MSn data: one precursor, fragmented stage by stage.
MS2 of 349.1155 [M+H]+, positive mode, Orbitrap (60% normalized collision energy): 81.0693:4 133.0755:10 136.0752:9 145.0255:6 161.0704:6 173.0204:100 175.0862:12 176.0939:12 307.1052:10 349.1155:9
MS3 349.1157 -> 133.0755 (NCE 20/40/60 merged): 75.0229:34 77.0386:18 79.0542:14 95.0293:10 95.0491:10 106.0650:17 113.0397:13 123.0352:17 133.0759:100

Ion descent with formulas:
C18H16F3N2O2+ -(C10H7F3O2)-> C8H9N2+
- Provide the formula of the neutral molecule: C18H15F3N2O2
- Inferred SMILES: CN1C(=O)CCc2cc(NC(=O)c3ccc(C(F)(F)F)cc3)ccc21
